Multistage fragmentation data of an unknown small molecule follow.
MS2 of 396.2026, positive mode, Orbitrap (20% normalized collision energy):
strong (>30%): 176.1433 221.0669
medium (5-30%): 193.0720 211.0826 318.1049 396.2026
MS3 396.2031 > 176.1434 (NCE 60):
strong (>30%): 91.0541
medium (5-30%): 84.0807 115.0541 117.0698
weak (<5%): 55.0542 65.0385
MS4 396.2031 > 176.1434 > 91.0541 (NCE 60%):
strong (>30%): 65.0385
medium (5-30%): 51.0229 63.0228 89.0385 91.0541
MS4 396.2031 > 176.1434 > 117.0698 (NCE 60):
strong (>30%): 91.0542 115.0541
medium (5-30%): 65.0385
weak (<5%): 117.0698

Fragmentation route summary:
C21H26N5O3+ -(C9H8N4O3)-> C12H18N+ -(C5H11N)-> C7H7+
C21H26N5O3+ -(C9H8N4O3)-> C12H18N+ -(C3H9N)-> C9H9+
{"adduct": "[M+H]+", "formula": "C21H25N5O3", "smiles": "Cn1cnc2c1c(=O)n(CC(=O)N1CCCCC1Cc1ccccc1)c(=O)n2C"}
